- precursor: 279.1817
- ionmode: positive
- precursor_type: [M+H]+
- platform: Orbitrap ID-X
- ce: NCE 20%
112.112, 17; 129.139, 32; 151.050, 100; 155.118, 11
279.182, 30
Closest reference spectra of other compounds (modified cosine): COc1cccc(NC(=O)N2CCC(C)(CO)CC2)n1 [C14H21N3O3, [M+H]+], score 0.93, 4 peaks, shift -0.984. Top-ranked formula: C14H22N4O2. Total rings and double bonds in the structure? 6. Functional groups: methoxy, tertiary amine, urea, pyridine, piperidine. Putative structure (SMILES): COc1ccc(NC(=O)NCC2CCN(C)CC2)cn1.
